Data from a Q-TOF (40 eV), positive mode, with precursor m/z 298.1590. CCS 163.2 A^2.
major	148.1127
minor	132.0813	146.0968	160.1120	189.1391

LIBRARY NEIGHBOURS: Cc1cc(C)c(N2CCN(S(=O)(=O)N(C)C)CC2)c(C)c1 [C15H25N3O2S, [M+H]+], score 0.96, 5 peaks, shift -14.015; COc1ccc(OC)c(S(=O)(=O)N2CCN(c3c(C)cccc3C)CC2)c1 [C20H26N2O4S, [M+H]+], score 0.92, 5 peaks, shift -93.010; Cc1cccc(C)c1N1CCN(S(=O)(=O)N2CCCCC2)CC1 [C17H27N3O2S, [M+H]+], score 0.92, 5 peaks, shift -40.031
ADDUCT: [M+H]+
NEUTRAL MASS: 297.1511
CANDIDATE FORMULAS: C14H23N3O2S (+2.1 ppm), C19H20FNO (-3.9 ppm), C9H24ClN7S (+5.0 ppm); 20 CHNOPSFCl formulas within 10 ppm
FORMULA: C14H23N3O2S
FRAGMENTS: 148.1127 C10H14N+; 146.0968 C10H12N+
GROUPS: aniline nitrogen; sulfonamide; benzene ring; piperazine
SMILES: Cc1cccc(C)c1N1CCN(S(=O)(=O)N(C)C)CC1
